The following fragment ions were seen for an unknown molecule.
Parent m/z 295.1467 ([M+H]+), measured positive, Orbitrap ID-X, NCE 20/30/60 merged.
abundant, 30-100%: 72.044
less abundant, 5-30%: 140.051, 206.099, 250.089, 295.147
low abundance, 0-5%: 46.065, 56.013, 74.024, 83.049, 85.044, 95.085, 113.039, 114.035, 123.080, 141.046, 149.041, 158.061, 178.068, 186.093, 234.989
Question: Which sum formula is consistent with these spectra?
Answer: C12H20F2N2O4
Question: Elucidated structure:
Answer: N1(C(=O)N(C)C)CCC(O)(C(F)(F)C(=O)OCC)CC1
